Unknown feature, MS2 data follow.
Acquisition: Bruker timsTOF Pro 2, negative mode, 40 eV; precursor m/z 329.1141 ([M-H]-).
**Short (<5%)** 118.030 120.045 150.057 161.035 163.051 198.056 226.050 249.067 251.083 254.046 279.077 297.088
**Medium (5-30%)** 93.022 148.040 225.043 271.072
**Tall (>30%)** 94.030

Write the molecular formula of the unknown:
C17H18N2O5
Which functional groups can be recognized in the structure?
amide; phenol; methoxy; benzene ring; pyridine
What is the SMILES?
COCCN(Cc1ccc2c(c1)OCO2)C(=O)c1cc(O)ccn1
